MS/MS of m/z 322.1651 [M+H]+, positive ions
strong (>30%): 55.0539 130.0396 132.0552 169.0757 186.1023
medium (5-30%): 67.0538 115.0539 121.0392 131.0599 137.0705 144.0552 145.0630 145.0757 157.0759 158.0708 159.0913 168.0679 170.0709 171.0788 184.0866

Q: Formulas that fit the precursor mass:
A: C14H24FNO6 (-2.9 ppm), C10H20F5N5O (-3.0 ppm), C12H24ClN5O3 (+3.3 ppm), C18H19N5O (-3.5 ppm); 13 CHNOPSFCl formulas within 5 ppm
Q: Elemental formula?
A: C18H19N5O
Q: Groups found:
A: nitrile; pyridine; pyrrolidine
Q: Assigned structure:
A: n1nc(C2CC2)ccc1OCC1CCN(c2cnccc2C#N)C1
Q: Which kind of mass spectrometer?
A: Orbitrap ID-X
Q: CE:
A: NCE 60
